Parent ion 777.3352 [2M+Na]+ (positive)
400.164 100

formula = C22H23N3O3
fragments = 400.164 C22H23N3NaO3+
instrument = Bruker timsTOF Pro 2
collision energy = 20/40/60 eV combined
ccs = 279.2
